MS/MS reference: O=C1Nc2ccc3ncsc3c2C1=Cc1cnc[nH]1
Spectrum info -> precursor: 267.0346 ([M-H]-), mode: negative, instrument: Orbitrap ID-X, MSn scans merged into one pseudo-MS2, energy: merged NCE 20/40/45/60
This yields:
+++, above 30% of base peak: 267.0336
++, 5-30%: 235.0617, 233.0461, 224.0282, 206.0592, 41.9981
+, below 5%: 226.0074, 67.0297
